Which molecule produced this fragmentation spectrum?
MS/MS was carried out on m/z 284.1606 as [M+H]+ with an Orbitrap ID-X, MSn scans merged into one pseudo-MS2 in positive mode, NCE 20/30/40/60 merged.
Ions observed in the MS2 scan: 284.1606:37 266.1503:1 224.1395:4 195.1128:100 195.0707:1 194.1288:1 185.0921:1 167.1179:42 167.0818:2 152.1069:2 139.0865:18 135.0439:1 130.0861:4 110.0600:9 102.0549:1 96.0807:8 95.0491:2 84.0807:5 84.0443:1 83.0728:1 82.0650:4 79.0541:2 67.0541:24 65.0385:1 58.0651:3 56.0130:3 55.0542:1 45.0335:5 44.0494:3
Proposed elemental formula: C13H21N3O4. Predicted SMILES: COCC(=O)NCCCN1C(=O)NC2(CCCC2)C1=O.
